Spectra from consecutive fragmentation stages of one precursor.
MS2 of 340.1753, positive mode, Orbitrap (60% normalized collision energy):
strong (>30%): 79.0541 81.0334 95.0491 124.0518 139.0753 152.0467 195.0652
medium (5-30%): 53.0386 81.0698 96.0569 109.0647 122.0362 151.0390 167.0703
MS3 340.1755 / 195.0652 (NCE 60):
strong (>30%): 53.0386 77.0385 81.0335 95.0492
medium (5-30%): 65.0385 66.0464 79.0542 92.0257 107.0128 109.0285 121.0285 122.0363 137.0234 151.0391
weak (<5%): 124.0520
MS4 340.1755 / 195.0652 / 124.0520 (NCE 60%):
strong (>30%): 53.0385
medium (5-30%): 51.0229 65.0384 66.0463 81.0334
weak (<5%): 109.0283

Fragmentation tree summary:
C17H26NO6+, minus C7H15NO2 gives C10H11O4+, minus C3H3O2 gives C7H8O2+
What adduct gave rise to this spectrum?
[M+H]+
Molecular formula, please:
C17H25NO6
Report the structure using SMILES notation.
COC(=O)C(CC(C)C)NC(=O)c1cc(OC)c(OC)c(OC)c1
